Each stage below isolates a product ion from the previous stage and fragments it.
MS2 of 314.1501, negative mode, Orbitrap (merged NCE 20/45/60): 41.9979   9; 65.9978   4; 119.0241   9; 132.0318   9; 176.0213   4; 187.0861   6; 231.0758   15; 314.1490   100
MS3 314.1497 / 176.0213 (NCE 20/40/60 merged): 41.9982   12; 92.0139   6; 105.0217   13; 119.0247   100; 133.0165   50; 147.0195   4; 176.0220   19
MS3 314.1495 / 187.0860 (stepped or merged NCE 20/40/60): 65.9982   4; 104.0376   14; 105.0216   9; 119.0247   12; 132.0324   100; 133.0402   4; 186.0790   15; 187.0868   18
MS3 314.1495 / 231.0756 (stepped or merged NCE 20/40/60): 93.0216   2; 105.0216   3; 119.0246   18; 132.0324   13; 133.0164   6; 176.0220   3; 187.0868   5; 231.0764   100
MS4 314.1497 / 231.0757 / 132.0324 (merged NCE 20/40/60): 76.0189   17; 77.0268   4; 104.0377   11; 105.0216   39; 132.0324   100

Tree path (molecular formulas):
C17H20N3O3-, minus C5H9N gives C12H11N2O3-, minus C5H7O2 gives C7H4N2O-
- Which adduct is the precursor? [M-H]-
- Which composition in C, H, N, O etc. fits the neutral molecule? C17H21N3O3
- What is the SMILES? CC(C)(C)c1cc(NC(=O)c2ccnc(OCC3CC3)c2)on1
